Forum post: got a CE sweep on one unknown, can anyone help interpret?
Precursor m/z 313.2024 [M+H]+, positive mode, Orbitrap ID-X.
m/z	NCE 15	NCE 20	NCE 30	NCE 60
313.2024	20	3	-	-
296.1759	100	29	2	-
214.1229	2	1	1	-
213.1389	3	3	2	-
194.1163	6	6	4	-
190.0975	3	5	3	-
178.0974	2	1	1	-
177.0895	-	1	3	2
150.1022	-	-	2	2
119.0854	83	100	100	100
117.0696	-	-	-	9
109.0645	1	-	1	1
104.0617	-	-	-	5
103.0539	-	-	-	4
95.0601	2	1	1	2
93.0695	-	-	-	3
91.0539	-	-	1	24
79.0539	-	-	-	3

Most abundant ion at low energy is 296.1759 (C18H22N3O+); at high energy it is 119.0854 (C9H11+).
formula: C18H24N4O
smiles: c1nn(C)cc1C1NC(=O)CCC1NCc1cccc(CC)c1
